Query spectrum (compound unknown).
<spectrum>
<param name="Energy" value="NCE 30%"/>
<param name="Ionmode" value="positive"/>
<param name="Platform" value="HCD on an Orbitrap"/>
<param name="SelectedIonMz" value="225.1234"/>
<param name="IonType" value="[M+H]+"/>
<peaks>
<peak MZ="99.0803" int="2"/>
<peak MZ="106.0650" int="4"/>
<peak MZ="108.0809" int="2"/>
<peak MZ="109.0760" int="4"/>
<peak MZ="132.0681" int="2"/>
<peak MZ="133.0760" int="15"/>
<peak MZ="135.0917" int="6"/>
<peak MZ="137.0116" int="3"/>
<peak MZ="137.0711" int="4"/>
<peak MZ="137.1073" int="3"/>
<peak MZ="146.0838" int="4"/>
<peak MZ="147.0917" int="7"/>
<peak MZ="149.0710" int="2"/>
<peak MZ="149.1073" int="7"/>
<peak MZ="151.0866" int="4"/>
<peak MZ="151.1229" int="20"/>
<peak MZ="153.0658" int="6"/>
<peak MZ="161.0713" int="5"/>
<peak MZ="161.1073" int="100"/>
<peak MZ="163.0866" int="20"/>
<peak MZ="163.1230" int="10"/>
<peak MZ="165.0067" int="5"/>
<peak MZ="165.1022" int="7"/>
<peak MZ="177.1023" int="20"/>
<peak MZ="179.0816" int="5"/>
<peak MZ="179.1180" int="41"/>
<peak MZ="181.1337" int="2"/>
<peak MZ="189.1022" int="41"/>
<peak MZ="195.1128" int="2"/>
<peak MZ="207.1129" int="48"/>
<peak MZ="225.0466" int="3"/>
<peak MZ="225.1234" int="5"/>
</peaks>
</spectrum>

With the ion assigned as [M+H]+, the free molecule has mass 225.1234 - 1.0073 = 224.1161.
Candidate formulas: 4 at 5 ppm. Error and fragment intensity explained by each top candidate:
C11H16N2O3 +0.1 ppm, 87%
C6H17ClN6O +4.0 ppm, 4%
C8H17FN2O4 -5.0 ppm, 1%
C6H17ClN6O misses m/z 161.1073; C11H16N2O3 gets it as C10H13N2+.
The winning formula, C11H16N2O3, shows a +0.1 ppm deviation and RDBE 5.
Going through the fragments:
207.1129 C11H15N2O2+, loss of water (H2O)
189.1022 C11H13N2O+, loss of two waters (H4O2)
179.1180 C10H15N2O+, loss of formic acid (or H2O + CO) (CH2O2)
177.1023 C10H13N2O+, loss of CH4O2
163.0866 C9H11N2O+, loss of C2H6O2
161.1073 C10H13N2+, loss of CH4O3
151.1229 C9H15N2+, loss of C2H2O3
Bond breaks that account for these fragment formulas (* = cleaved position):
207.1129 *C(=O)c1cn(CC)nc1C1CCOCC1
179.1180 *c1cn(CC)nc1C1CCOCC1
177.1023 *c1cn(CC)nc1C1CCOCC1
163.0866 *Cn1cc(*)c(C2CCOCC2)n1
The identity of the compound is CCn1cc(C(=O)O)c(C2CCOCC2)n1, formula C11H16N2O3.
